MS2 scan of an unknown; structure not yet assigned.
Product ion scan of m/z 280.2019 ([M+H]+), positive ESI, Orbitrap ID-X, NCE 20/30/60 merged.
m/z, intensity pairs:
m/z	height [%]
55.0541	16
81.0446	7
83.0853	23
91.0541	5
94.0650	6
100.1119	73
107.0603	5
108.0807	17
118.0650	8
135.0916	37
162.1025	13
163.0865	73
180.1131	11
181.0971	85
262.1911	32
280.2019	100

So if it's [M+H]+, the molecule itself is 280.2019 - 1.0073 = 279.1946 Da.
For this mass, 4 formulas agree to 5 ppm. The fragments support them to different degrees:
C15H25N3O2 -0.2 ppm, 100%
C8H25N9S -2.6 ppm, 27%
C10H26ClN7 +2.9 ppm, 30%
m/z 262.1911 unexplained by C10H26ClN7; explained by C15H25N3O2 as C15H24N3O+.
Given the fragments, C15H25N3O2 is the most plausible formula (-0.2 ppm; RDBE 5).
Main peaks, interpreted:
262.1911 C15H24N3O+, loss of water (H2O)
163.0865 C9H11N2O+, loss of C6H15NO
135.0916 C8H11N2+, loss of C7H15NO2
100.1119 C6H14N+, loss of C9H12N2O2
83.0853 C6H11+, loss of C9H15N3O2
Here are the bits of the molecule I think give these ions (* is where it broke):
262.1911 *CC(NC(=O)c1n[nH]c2c1CCCCC2)C(C)CC
163.0865 *C(=O)c1n[nH]c2c1CCCCC2
135.0916 *c1n[nH]c2c1CCCCC2
100.1119 *CC(N*)C(C)CC
Candidate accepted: CCC(C)C(CO)NC(=O)c1n[nH]c2c1CCCCC2, C15H25N3O2.
The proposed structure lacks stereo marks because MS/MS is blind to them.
